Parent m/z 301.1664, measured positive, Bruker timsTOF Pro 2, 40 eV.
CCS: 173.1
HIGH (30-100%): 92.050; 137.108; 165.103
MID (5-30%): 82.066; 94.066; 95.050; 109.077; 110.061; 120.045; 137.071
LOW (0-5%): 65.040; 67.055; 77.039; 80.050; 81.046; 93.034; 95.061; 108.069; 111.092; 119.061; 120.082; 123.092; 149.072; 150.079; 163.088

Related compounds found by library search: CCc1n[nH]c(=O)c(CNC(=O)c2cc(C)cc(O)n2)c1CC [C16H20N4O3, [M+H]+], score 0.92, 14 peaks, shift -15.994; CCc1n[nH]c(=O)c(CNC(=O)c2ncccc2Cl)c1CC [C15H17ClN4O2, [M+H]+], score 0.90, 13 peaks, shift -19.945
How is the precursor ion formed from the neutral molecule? [M+H]+
What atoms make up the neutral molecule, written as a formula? C16H20N4O2
Key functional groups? amide; pyridine
Top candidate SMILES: CCc1n[nH]c(=O)c(CNC(=O)c2cccc(C)n2)c1CC
